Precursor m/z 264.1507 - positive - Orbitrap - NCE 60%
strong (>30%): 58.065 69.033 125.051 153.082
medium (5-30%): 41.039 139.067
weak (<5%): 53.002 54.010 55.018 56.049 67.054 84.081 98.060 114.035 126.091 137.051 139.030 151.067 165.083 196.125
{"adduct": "[M+H]+", "formula": "C14H18FN3O", "smiles": "O=C(C1CC1)N1CCCN(c2cccc(F)n2)CC1"}
